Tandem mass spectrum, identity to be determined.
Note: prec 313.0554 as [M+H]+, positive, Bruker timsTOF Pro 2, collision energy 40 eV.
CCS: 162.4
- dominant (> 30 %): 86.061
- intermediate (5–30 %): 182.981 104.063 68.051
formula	C13H17BrN2O2
smiles	c1(CCNC(=O)C2CC(O)CN2)ccc(Br)cc1
